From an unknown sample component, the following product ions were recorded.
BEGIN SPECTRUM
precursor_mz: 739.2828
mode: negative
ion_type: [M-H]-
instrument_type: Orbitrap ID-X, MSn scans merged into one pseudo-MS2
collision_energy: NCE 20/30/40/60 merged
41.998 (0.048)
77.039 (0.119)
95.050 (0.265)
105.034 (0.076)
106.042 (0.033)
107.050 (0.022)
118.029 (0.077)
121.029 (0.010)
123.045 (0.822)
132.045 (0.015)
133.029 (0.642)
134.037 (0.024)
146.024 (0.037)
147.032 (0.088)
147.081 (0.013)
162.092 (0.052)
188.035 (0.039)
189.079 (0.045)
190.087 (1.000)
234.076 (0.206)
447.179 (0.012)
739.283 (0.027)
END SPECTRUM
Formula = C37H48N4O8S2
Name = Odevixibat
Smiles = CCCCC1(CCCC)CN(c2ccccc2)c2cc(SC)c(OCC(=O)NC(C(=O)NC(CC)C(=O)O)c3ccc(O)cc3)cc2S(=O)(=O)N1
